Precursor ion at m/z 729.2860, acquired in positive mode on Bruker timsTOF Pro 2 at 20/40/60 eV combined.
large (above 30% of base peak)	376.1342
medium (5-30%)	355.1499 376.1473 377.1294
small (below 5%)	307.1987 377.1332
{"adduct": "[2M+Na]+", "formula": "C18H19N5O3", "rdbe": "12"}
